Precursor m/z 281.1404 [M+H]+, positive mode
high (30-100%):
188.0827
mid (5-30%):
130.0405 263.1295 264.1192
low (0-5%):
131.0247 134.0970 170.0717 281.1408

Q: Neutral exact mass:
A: 280.1324
Q: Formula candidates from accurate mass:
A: C16H16N4O (+2.5 ppm), C15H21ClN2O (-4.0 ppm), C16H24S2 (+4.2 ppm), C9H13FN10 (+8.0 ppm), C13H22F2O2S (+8.1 ppm); 20 CHNOPSFCl formulas within 10 ppm
Q: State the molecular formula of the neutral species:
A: C16H16N4O
Q: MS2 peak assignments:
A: 263.1295 C16H15N4+; 188.0827 C10H10N3O+; 134.0970 C9H12N+; 130.0405 C7H4N3+
Q: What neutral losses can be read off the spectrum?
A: H2O (water) to 263.1295
Q: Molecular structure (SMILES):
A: CC(CNc1ccccc1)NC(=O)c1ccc(C#N)cn1
Q: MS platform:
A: Bruker timsTOF Pro 2
Q: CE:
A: 20 eV
Q: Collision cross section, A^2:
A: 171.5
